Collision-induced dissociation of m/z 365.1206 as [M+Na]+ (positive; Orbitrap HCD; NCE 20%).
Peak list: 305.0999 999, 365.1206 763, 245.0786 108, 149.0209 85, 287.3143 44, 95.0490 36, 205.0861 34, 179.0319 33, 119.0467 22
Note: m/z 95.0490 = C6H7O+
Write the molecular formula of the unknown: C16H22O8
How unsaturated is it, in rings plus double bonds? 6
Which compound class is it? Organic acids and derivatives > Carboxylic acids and derivatives > Tricarboxylic acids and derivatives
Which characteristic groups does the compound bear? ester; lactone; alcohol
Enter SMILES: CC(=O)OC(C)C(C=CC(O)C(O)C1CC=CC(=O)O1)OC(C)=O
Top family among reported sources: Lamiaceae
